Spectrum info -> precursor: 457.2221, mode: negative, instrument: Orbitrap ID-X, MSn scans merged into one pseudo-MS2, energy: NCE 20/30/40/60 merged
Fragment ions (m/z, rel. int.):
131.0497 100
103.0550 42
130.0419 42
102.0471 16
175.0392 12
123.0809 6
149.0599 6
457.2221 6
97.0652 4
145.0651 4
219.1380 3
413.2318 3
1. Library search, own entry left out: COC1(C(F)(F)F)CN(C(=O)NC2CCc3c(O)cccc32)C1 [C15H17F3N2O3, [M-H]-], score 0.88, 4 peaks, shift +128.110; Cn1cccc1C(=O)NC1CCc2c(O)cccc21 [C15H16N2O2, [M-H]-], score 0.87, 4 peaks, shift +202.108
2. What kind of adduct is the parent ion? [M-H]-
3. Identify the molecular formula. C26H34O7
4. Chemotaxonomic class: Lipids and lipid-like molecules > Fatty Acyls > Fatty acids and conjugates
5. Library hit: fumagillin
6. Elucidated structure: COC1C(OC(=O)C=CC=CC=CC=CC(=O)O)CCC2(CO2)C1C1(C)OC1CC=C(C)C
7. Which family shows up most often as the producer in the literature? Trichocomaceae
